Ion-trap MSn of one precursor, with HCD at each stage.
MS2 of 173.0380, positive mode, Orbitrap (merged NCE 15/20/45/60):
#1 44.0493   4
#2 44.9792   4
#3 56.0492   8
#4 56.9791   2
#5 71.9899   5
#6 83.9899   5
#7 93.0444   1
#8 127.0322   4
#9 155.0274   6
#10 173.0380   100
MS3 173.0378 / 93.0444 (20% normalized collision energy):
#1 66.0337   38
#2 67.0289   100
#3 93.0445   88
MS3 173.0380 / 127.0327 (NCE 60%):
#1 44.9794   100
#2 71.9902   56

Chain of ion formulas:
C6H9N2O2S+, minus CH2O2 gives C5H7N2S+
Adduct: [M+H]+
Formula: C6H8N2O2S
Smiles: CCNc1nc(C(=O)O)cs1
